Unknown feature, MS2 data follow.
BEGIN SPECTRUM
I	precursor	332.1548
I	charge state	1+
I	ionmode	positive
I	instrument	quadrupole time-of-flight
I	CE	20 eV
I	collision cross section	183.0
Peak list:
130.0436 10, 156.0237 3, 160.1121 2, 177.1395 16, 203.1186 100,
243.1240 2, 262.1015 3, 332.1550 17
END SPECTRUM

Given [M+H]+, one obtains M = 332.1548 - 1.0073 = 331.1475 Da.
Searched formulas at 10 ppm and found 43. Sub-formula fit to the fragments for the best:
C16H21N5OS +2.5 ppm, 100%
C14H23FN3O3P +4.3 ppm, 100%
C18H22ClN3O +7.2 ppm, 98%
C17H22N3O2P +7.7 ppm, 98%
C16H18FN5O2 +9.3 ppm, 100%
Same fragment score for C16H21N5OS and C16H18FN5O2; reported formula C16H21N5OS (error +2.5 ppm, RDBE 9).
Breaking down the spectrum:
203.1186 C12H15N2O+, loss of C4H7N3S
177.1395 C11H17N2+, loss of C5H5N3OS
130.0436 C4H8N3S+, loss of C12H14N2O
The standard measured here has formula C16H21N5OS and structure CCc1nnc(NC(=O)NC2CCN(C)C2c2ccccc2)s1.
